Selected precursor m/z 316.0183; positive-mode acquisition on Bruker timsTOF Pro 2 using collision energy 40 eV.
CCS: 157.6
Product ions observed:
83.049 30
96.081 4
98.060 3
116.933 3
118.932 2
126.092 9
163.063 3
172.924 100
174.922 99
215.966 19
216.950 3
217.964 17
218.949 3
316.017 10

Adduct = [M+H]+
Formula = C12H14BrNO4
Smiles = O=C(c1cc(Br)co1)N1CCOCC12CCOC2
